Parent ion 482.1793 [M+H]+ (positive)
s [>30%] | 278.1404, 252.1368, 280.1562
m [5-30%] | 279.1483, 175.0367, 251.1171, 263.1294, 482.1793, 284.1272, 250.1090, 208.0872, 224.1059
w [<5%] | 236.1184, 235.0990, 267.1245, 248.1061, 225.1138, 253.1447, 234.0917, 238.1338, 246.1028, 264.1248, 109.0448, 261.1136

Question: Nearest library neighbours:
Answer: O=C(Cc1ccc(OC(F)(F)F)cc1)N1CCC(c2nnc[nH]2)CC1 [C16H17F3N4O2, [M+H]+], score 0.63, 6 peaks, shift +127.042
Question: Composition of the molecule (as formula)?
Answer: C25H22F3N5O2
Question: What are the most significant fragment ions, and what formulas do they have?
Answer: 280.1562 C16H18N5+, 278.1404 C16H16N5+, 263.1294 C16H15N4+, 250.1090 C14H12N5+, 236.1184 C15H14N3+, 224.1059 C15H14NO+, 175.0367 C8H6F3O+
Question: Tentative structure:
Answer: CCn1cc(-c2ccc3c(c2)CCN3C(=O)Cc2cccc(OC(F)(F)F)c2)c2c(N)ncnc21
Question: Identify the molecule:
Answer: RIPK1-IN-7
Question: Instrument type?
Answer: Orbitrap ID-X
Question: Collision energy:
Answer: 60% (normalized)
